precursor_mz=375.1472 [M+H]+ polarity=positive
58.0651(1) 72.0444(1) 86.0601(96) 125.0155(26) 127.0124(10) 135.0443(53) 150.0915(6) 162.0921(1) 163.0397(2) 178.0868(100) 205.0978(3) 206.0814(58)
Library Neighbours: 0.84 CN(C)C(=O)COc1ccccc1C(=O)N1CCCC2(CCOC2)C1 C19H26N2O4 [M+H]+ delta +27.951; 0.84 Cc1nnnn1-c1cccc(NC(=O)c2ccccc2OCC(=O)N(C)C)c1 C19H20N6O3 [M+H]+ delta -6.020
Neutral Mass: 374.1397
Candidate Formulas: C12H25Cl2FN6O2 (-0.2 ppm), C20H23ClN2O3 (+0.5 ppm), C14H26F3N2O2PS (-1.5 ppm), C14H24F2O9 (+2.9 ppm), C10H23FN6O6S (+4.1 ppm); 103 CHNOPSFCl formulas within 10 ppm
Formula: C20H23ClN2O3
Fragments: 206.0814 C11H12NO3+, 178.0868 C10H12NO2+, 86.0601 C4H8NO+
Groups: amide; benzene ring; aryl chloride
Smiles: CCN(Cc1ccccc1Cl)C(=O)c1ccccc1OCC(=O)N(C)C
Instrument: Bruker timsTOF Pro 2
Collision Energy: 40 eV
Ccs: 186.6
